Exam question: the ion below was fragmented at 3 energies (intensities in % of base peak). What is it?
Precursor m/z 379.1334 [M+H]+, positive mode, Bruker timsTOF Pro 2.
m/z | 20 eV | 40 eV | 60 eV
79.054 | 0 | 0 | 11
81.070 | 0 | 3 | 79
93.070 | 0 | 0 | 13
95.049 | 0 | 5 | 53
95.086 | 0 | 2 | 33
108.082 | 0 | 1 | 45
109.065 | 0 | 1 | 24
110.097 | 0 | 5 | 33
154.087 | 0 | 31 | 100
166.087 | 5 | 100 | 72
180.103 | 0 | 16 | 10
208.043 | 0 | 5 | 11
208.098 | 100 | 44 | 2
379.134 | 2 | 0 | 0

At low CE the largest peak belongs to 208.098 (C11H14NO3+); by high CE, 154.087 (C8H12NO2+) is largest.
1. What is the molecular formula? C18H22N2O5S
2. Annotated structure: CS(=O)(=O)c1cccc(NC(=O)CCN2C(=O)C3CCCCC3C2=O)c1
3. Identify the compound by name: 3-(1,3-dioxo-octahydro-1H-isoindol-2-yl)-N-(3-methanesulfonylphenyl)propanamide
